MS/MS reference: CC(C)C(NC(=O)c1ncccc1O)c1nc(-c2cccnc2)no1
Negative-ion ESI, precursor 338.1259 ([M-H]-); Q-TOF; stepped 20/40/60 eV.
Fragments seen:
* 338.124 : 35
* 234.087 : 5
* 216.078 : 51 = C11H10N3O2-
* 216.022 : 3
* 191.082 : 100
* 174.055 : 5
* 174.049 : 5
* 173.044 : 4
* 145.028 : 4
* 137.036 : 3 = C6H5N2O2-
* 119.027 : 6 = C6H3N2O-
* 94.030 : 41 = C5H4NO-
